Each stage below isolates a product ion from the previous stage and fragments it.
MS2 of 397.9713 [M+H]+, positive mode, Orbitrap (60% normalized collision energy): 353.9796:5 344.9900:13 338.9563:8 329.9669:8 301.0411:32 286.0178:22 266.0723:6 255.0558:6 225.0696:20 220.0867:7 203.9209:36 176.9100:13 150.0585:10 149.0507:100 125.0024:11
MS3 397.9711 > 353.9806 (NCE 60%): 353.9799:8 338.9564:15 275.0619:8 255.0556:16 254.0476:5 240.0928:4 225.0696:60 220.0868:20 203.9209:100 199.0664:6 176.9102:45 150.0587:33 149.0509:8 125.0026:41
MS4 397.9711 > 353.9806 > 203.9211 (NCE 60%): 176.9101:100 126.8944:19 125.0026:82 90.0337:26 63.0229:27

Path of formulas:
C15H11BrClFN3O2+ -(CO2)-> C14H11BrClFN3+ -(C8H7FN2)-> C6H4BrClN+
FORMULA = C15H10BrClFN3O2
SMILES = n1cn(C)c2cc(C(=O)O)c(Nc3ccc(Br)cc3Cl)c(F)c12
